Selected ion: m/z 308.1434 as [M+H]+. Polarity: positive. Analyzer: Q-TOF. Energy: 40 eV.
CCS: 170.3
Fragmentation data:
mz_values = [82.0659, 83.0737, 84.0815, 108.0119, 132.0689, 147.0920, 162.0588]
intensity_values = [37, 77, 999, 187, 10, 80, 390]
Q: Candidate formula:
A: C15H21N3O2S
Q: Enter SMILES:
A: CCc1nc2ccccc2n1C1CCCN(S(C)(=O)=O)C1
